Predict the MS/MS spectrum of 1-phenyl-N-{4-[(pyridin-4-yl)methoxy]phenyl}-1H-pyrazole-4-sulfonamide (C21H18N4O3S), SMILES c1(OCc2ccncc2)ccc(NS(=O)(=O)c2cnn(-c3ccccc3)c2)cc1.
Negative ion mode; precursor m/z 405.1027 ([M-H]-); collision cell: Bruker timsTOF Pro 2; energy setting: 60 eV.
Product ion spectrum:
[207.0236, int 3; 143.0613, int 100; 116.0502, int 18; 92.0498, int 11]
Ion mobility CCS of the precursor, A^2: 216.1
